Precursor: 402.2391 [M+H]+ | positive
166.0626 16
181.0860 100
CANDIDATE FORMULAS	C15H31N9O2S (-0.8 ppm), C22H31N3O4 (+0.9 ppm), C19H38ClF2NOS (-3.1 ppm), C16H32N7O3P (+3.5 ppm); 30 CHNOPSFCl formulas within 5 ppm
FORMULA	C22H31N3O4
PRECURSOR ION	C22H32N3O4+
FRAGMENTS	181.0860 C10H13O3+, 166.0626 C9H10O3+
SMILES	Cc1ccc(C)n1CC(=O)N1CCN(Cc2ccc(OC)c(OC)c2OC)CC1
INSTRUMENT	Orbitrap ID-X
COLLISION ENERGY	NCE 30
